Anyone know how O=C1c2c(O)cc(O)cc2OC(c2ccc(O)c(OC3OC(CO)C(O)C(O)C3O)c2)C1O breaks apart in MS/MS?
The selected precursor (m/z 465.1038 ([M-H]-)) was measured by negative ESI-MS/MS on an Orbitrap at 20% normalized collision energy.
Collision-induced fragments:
465.102 [79] = C21H21O12-
447.092 [8] = C21H19O11-
437.107 [12] = C20H21O11-
421.112 [2] = C20H21O10-
303.050 [32] = C15H11O7-
285.039 [23] = C15H9O6-
275.055 [4] = C14H11O6-
259.060 [12] = C14H11O5-
257.081 [100] = C15H13O4-
178.999 [3] = C8H3O5-
125.025 [10] = C6H5O3-
